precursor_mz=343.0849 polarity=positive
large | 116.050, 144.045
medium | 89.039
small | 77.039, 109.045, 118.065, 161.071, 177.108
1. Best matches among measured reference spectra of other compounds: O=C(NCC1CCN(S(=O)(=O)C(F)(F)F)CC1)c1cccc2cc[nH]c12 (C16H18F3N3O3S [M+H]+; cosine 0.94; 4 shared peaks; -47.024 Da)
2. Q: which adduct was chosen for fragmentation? [M+H]+
3. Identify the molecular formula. C18H15ClN2O3
4. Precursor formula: C18H16ClN2O3+
5. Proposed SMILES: O=C(O)CC(NC(=O)c1cccc2[nH]ccc12)c1cccc(Cl)c1
6. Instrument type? Bruker timsTOF Pro 2
7. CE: 20/40/60 eV combined
8. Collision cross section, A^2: 179.1
